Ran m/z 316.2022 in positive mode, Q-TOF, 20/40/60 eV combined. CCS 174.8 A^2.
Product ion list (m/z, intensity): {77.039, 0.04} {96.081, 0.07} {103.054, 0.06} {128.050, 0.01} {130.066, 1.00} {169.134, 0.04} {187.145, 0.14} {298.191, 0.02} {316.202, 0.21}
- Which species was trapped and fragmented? [M+H]+
- Deduce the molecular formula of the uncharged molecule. C18H25N3O2
- Output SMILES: CN(C)C(=O)CC1(O)CCCN(Cc2cccc3[nH]ccc23)C1
